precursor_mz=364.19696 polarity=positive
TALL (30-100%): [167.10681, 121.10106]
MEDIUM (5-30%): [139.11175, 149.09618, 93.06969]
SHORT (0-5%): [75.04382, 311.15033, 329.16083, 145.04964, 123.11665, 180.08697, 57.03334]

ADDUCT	[M+NH4]+
FORMULA	C16H26O8
PRECURSOR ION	C16H30NO8+
FRAGMENTS	311.15033 C16H23O6+; 167.10681 C10H15O2+; 149.09618 C10H13O+; 139.11175 C9H15O+; 121.10106 C9H13+; 93.06969 C7H9+; 75.04382 C3H7O2+
NP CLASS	Terpenoids > Monoterpenoids > Acyclic monoterpenoids
SMILES	CC(=CCO)CCC=C(C)C(=O)OC1OC(CO)C(O)C(O)C1O
NAME	[(2S,3R,4S,5S,6R)-3,4,5-trihydroxy-6-(hydroxymethyl)oxan-2-yl] (2E,6E)-8-hydroxy-2,6-dimethylocta-2,6-dienoate
REPORTED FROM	Radermachera sinica, Penstemon virens
INSTRUMENT	Orbitrap ID-X
COLLISION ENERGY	15% (normalized)
